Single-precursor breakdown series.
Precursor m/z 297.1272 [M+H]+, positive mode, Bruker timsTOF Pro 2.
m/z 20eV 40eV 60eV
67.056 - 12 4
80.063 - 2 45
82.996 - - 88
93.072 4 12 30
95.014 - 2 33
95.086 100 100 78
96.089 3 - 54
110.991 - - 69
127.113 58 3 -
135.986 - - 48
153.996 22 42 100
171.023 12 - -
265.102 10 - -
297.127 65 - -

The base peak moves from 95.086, C7H11+, at the lowest energy to 153.996, C6H4NO2S+, at the highest.
Fragments: 265.102 C13H17N2O2S+; 171.023 C6H7N2O2S+; 153.996 C6H4NO2S+; 135.986 C6H2NOS+; 127.113 C8H15O+; 110.991 C5H3OS+; 95.086 C7H11+; 82.996 C4H3S+
Formula: C14H20N2O3S
Smiles: COC1(C)CC(NC(=O)c2cc(C(N)=O)cs2)C1(C)C
